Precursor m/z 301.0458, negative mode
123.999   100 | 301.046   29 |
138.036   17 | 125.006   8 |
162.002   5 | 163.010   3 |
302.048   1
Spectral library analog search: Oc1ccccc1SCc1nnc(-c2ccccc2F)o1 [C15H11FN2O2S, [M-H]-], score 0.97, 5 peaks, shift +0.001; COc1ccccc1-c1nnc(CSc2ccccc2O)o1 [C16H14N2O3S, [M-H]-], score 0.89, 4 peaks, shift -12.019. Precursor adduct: [M-H]-. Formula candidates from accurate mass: C9H17Cl2FN4S (-1.4 ppm), C15H11FN2O2S (+1.8 ppm), C7H15FN4O4S2 (+4.0 ppm), C7H16ClFN6S2 (-6.5 ppm), C15H8F2N2O3 (+9.2 ppm); 64 CHNOPSFCl formulas within 10 ppm. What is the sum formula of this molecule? C15H11FN2O2S. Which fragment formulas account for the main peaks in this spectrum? 123.999 C6H4OS-. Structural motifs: phenol, thioether, benzene ring, aryl fluoride. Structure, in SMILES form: n1nc(-c2cccc(F)c2)oc1CSc1ccccc1O. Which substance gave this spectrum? 2-({[5-(3-fluorophenyl)-1,3,4-oxadiazol-2-yl]methyl}sulfanyl)phenol. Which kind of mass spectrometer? Bruker timsTOF Pro 2. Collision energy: 20 eV. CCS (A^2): 163.4.
